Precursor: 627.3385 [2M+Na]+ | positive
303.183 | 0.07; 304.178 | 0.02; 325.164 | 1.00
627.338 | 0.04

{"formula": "C16H22N4O2", "instrument": "Bruker timsTOF Pro 2", "collision_energy": "20/40/60 eV combined", "ccs": "245.9"}
